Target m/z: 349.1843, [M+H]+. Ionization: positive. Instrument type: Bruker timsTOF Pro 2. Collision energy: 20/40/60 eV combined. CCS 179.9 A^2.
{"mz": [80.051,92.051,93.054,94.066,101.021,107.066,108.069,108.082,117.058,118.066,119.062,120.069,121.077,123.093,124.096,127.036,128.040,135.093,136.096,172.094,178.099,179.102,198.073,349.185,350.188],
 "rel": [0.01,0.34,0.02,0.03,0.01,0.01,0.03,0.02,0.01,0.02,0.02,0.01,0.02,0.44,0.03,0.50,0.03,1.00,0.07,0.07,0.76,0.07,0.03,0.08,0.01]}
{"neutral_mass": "348.1762", "candidate_formulas": "C17H29FO4S (-0.1 ppm), C13H20N10O2 (-0.1 ppm), C13H28N6OS2 (+1.2 ppm), C18H22F2N4O (+2.5 ppm), C16H28O8 (-4.0 ppm); 42 CHNOPSFCl formulas within 10 ppm", "formula": "C18H22F2N4O", "fragments": "198.073 C10H10F2NO+; 178.099 C9H12N3O+; 172.094 C9H12F2N+; 127.036 C7H5F2+", "smiles": "CN(C)c1ncccc1CNC(=O)N(CC)Cc1c(F)cccc1F"}
